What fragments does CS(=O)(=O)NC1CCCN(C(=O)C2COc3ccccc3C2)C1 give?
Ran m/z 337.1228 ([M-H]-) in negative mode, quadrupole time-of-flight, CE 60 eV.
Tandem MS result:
mz_array = [63.9624, 78.9729, 78.9859, 91.9805, 93.9967, 106.0413, 107.0537, 131.0505, 133.0665, 159.0459, 162.0472, 177.0705];
intensity_array = [19, 51, 21, 8, 100, 2, 2, 26, 40, 7, 5, 25];
ann = ["O2S-", "HNO2S-", "CH3O2S-", "CH2NO2S-", "CH4NO2S-", "C7H6O-", "", "C9H7O-", "C9H9O-", "C10H7O2-", "", "C6H13N2O2S-"]
Ion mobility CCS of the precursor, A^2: 178.4
